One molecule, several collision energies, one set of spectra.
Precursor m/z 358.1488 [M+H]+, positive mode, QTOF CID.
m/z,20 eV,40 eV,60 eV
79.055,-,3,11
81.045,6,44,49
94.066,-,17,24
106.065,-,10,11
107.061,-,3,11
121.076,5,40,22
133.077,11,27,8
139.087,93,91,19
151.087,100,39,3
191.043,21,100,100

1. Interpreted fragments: 191.043 C7H6F3N2O+; 133.077 C8H9N2+; 121.076 C7H9N2+; 106.065 C7H8N+; 81.045 C4H5N2+
2. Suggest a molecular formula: C15H18F3N5O2
3. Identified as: 3-methyl-N-{[(2S,3R)-2-(1H-pyrazol-4-yl)oxolan-3-yl]methyl}-1-(2,2,2-trifluoroethyl)-1H-pyrazole-4-carboxamide
4. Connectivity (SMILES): Cc1nn(CC(F)(F)F)cc1C(=O)NCC1CCOC1c1cn[nH]c1
